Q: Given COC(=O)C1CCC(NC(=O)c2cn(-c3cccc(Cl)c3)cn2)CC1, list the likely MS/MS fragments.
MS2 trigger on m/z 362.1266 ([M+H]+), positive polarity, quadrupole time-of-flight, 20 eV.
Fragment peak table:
strong (>30%): 205.017 222.044 362.127
medium (5-30%): 141.092 330.101
CCS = 189.3
